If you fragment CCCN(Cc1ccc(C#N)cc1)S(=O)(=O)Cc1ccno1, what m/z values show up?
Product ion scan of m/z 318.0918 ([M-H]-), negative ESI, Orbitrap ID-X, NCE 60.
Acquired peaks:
40.0188 17 C2H2N-
41.0028 4
63.9619 20 O2S-
64.0187 24 C4H2N-
65.9980 26 C3NO-
67.0058 4 C3HNO-
82.0293 100 C4H4NO-
